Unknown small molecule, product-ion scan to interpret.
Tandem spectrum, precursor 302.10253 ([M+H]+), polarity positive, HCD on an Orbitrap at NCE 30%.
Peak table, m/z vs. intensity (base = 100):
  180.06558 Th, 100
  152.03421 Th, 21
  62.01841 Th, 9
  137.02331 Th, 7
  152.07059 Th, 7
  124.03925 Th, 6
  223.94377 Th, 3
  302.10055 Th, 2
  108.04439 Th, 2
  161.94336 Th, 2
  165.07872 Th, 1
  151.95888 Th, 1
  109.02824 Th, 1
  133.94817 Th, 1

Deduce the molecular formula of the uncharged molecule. C16H15NO5. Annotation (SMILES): CCOC(=O)c1ccc(Oc2ccc3c(c2)OCO3)c(N)c1.
